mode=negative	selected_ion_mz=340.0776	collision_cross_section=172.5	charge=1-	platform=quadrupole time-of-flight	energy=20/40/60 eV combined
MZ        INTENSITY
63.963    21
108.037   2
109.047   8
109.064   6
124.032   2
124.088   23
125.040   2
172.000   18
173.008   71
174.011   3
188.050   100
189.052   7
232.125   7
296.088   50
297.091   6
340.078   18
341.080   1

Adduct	[M-H]-
Formula	C14H16FN3O4S
Smiles	O=S(=O)(Nc1cn(C)nc1CC)c1cc(F)c(C)c(C(=O)O)c1
